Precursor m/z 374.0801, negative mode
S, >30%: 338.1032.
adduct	[M+Cl]-
neutral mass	339.1107
candidate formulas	C19H17NO5 (+0.1 ppm), C8H21F3N5O2PS (+0.4 ppm), C13H18N5O4P (+3.1 ppm); 35 CHNOPSFCl formulas within 5 ppm
formula	C19H17NO5
neutral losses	ClH (hydrogen chloride) to 338.1032
smiles	O=C(O)c1ccc(NC(=O)C2CC2c2ccc3c(c2)OCCO3)cc1
instrument	Orbitrap ID-X
collision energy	20% (normalized)
